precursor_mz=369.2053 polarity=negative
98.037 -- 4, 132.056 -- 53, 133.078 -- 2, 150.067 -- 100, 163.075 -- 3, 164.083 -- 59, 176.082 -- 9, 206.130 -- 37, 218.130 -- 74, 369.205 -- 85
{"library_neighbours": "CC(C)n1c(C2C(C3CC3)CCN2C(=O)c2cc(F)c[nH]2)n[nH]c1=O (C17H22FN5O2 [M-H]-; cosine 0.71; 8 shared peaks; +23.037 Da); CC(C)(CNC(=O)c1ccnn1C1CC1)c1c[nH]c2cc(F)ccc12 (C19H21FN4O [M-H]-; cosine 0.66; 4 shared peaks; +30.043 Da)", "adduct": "[M-H]-", "formula": "C19H26N6O2", "fragments": "218.130 C12H16N3O-, 206.130 C11H16N3O-, 164.083 C8H10N3O-, 150.067 C7H8N3O-, 132.056 C7H6N3-", "smiles": "CNc1ncccc1C(=O)N1CCC(C2CC2)C1c1n[nH]c(=O)n1C(C)C", "instrument": "Bruker timsTOF Pro 2", "collision_energy": "20/40/60 eV combined", "ccs": "193.0"}
